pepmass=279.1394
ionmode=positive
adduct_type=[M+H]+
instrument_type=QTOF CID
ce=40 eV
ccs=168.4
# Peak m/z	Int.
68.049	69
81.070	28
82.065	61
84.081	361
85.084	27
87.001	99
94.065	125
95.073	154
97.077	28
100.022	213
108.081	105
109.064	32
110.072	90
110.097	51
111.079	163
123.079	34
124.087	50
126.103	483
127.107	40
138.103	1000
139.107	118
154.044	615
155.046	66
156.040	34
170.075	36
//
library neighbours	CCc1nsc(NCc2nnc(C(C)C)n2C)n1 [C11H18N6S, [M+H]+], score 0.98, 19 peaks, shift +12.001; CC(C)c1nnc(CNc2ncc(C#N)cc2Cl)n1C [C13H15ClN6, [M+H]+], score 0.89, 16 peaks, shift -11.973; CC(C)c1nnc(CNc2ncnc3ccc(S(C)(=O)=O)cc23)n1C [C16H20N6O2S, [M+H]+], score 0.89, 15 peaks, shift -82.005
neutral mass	278.1314
formula	C12H18N6S
precursor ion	C12H19N6S+
fragments	154.044 C6H8N3S+; 138.103 C7H12N3+; 126.103 C6H12N3+
smiles	CC(C)c1nnc(CNc2nc(C3CC3)ns2)n1C
name	3-cyclopropyl-N-{[4-methyl-5-(propan-2-yl)-4H-1,2,4-triazol-3-yl]methyl}-1,2,4-thiadiazol-5-amine
